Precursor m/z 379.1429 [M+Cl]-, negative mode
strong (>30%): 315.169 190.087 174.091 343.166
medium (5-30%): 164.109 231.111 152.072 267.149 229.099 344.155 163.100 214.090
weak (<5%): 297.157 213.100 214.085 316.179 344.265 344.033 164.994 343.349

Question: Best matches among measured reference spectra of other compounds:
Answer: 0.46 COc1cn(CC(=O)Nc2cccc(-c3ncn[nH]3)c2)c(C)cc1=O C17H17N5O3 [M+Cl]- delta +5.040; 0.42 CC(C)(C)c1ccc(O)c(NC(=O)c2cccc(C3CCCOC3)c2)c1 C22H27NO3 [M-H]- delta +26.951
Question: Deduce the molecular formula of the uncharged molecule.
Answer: C19H24N2O4
Question: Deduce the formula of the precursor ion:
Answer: C19H24ClN2O4-
Question: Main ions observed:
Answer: 315.169 C18H23N2O3-; 297.157 C18H21N2O2-; 267.149 C17H19N2O-; 231.111 C13H15N2O2-; 190.087 C11H12NO2-; 174.091 C11H12NO-; 152.072 C8H10NO2-
Question: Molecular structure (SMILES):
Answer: CC(C)(C)c1cccc(NC(=O)c2coc(C3CCOCC3)n2)c1O
Question: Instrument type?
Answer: Bruker timsTOF Pro 2
Question: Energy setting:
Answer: 40 eV
Question: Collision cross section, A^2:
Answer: 214.2
